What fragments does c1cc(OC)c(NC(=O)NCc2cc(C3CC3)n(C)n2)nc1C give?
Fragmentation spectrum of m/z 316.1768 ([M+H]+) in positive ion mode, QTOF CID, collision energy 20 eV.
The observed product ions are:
> 30 %: m/z 135.0923 [C8H11N2+], 165.0661 [C8H9N2O2+]
5–30 %: m/z 152.1186 [C8H14N3+]
≤ 5 %: m/z 139.0868 [C7H11N2O+], 316.1768 [C16H22N5O2+]
CCS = 177.1
